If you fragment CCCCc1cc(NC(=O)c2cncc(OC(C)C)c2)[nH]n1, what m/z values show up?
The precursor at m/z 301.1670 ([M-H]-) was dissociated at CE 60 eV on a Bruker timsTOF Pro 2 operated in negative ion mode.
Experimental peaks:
[93.022,0.513] [94.032,0.024] [103.030,0.054](C6H3N2-) [121.029,1.000] [134.036,0.060](C6H4N3O-) [144.046,0.090](C9H6NO-) [146.035,0.067] [164.084,0.807](C8H10N3O-) [200.033,0.169](C9H4N4O2-) [257.103,0.024](C13H13N4O2-)
